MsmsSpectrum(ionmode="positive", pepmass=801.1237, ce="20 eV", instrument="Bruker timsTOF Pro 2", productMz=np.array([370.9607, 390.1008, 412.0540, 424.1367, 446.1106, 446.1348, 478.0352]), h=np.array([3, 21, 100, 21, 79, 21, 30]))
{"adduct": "[2M+Na]+", "formula": "C15H14F3N3O4S", "precursor_ion": "C30H28F6N6NaO8S2+"}
